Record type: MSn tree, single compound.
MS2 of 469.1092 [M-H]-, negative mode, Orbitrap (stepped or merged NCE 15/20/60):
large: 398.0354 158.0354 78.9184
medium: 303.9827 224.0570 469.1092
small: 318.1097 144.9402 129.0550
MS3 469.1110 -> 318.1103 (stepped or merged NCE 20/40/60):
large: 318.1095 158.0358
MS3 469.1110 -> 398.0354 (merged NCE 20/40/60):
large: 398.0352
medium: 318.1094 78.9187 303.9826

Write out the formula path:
C20H22BrN8O- -(C4H10BrN)-> C16H12N7O-
C20H22BrN8O- -(C4H9N)-> C16H13BrN7O-
{"formula": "C20H23BrN8O", "smiles": "O=C(Nc1cccc(Nc2ncc(Br)c(NCCc3cnc[nH]3)n2)c1)N1CCCC1"}
